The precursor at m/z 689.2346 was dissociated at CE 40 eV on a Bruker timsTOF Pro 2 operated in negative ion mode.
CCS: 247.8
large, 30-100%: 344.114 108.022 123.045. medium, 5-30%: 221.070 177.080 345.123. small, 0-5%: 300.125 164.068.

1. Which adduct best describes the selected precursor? [2M-H]-
2. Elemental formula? C18H19NO6
3. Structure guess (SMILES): COc1ccccc1OCc1ccc(C(=O)N2CCCC2C(=O)O)o1
